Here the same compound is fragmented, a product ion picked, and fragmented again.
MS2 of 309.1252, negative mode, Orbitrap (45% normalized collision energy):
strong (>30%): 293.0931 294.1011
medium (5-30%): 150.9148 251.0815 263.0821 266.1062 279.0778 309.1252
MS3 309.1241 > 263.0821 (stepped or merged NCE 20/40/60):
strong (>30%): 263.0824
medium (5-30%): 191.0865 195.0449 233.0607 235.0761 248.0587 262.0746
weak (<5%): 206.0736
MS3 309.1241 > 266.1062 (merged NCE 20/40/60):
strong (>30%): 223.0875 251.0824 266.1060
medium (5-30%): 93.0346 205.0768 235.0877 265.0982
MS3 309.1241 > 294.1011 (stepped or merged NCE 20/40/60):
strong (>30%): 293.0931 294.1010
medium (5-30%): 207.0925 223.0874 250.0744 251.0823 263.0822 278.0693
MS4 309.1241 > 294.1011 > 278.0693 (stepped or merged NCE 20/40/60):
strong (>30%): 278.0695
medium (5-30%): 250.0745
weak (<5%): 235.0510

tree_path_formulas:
C18H17N2O3- -(C2H6O)-> C16H11N2O2-
C18H17N2O3- -(C2H3O)-> C16H14N2O2-
C18H17N2O3- -(CH3)-> C17H14N2O3- -(CH4)-> C16H10N2O3-
Q: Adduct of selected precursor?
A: [M-H]-
Q: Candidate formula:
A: C18H18N2O3
Q: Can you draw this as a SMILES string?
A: COc1ccc(-c2n[nH]c(C)c2-c2ccccc2OC)c(O)c1
